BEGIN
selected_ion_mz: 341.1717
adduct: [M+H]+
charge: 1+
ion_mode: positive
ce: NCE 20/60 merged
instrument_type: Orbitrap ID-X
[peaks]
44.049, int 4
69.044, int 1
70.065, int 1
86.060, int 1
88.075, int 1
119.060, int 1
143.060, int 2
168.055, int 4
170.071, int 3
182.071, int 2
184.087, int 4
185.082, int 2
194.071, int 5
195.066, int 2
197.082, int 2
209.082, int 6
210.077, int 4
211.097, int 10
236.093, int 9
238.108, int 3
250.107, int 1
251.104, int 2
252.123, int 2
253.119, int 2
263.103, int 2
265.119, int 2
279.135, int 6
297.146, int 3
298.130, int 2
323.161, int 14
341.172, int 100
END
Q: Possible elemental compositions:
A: C17H20N6O2 (-1.0 ppm), C14H29O7P (-2.0 ppm), C19H29ClOS (+4.9 ppm); 25 CHNOPSFCl formulas within 5 ppm
Q: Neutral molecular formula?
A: C17H20N6O2
Q: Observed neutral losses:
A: H2O (water) to 323.161
Q: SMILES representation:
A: OCCNc1nc(N2CCOCC2)c2cnn(-c3ccccc3)c2n1
